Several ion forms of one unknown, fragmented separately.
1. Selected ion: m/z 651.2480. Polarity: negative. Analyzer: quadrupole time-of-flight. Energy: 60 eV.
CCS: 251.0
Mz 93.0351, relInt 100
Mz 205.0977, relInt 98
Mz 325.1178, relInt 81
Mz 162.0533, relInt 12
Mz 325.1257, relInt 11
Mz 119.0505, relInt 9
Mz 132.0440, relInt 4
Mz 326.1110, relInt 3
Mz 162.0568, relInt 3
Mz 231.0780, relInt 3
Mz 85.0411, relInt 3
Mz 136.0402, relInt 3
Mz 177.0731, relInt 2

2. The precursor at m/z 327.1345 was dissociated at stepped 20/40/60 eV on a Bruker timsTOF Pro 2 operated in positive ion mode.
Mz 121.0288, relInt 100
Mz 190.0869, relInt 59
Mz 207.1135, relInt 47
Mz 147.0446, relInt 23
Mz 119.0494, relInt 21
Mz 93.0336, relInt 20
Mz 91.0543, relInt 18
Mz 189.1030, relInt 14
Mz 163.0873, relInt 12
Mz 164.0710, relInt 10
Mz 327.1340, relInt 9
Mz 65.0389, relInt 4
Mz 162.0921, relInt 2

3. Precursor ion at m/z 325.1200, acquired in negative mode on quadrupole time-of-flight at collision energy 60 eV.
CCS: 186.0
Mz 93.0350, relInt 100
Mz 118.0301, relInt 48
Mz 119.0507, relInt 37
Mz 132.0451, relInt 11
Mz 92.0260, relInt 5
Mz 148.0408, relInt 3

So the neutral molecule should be 326.1276 from 651.2480 as [2M-H]-; 326.1272 from 327.1345 as [M+H]+; 326.1273 from 325.1200 as [M-H]-.
1. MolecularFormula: C18H18N2O4
2. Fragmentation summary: from the [2M-H]- precursor, 325.1178 C18H17N2O4-, 205.0977 C11H13N2O2-, 132.0440 C8H6NO-, 119.0505 C8H7O-, 93.0351 C6H5O-
3. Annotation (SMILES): O=C(NCCNC(=O)c1ccc2c(c1)COC2)c1ccc(O)cc1
